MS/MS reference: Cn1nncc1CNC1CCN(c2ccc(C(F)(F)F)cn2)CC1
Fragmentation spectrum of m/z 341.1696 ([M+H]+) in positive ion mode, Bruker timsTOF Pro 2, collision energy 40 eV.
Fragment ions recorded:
84.056 (77)[C3H6N3+] 96.056 (64)[C4H6N3+] 146.021 (60)[C6H3F3N+] 175.048 (999)[C7H6F3N2+] 189.064 (137)[C8H8F3N2+] 201.064 (279)[C9H8F3N2+] 227.080 (129)[C11H10F3N2+] 229.095 (243)[C11H12F3N2+]
CCS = 169.7
